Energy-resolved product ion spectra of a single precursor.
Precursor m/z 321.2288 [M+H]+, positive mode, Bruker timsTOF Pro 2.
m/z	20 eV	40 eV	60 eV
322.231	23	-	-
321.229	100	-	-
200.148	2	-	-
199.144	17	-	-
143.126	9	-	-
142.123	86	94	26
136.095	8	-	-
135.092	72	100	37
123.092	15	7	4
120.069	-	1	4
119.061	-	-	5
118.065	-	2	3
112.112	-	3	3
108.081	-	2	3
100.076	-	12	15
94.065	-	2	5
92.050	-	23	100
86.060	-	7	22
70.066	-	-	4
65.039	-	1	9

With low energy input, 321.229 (C17H29N4O2+) is the prominent product ion; with high energy input, 92.050 (C6H6N+) is.
fragments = 199.144 C10H19N2O2+, 142.123 C8H16NO+, 135.092 C8H11N2+, 123.092 C7H11N2+, 100.076 C5H10NO+, 92.050 C6H6N+, 86.060 C4H8NO+
formula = C17H28N4O2
smiles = CCCCN1CCOCC1C(=O)NCc1cccnc1N(C)C
